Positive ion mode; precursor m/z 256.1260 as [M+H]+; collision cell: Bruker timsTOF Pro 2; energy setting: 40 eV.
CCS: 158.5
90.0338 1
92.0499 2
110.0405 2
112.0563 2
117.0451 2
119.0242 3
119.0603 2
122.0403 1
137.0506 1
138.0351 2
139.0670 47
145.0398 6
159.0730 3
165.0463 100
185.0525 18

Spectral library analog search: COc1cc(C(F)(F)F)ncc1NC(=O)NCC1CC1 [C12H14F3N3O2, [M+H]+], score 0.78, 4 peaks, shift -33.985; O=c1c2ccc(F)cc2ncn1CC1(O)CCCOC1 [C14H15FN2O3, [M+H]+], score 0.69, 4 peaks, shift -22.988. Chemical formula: C12H15F2N3O. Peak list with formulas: 185.0525 C8H7F2N2O+; 165.0463 C8H6FN2O+; 159.0730 C7H9F2N2+; 145.0398 C8H5N2O+; 139.0670 C7H8FN2+. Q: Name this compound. 1-[6-(difluoromethyl)-5-methylpyridin-3-yl]-3-[(1R,2R)-2-methylcyclopropyl]urea. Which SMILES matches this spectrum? Cc1cc(NC(=O)NC2CC2C)cnc1C(F)F.
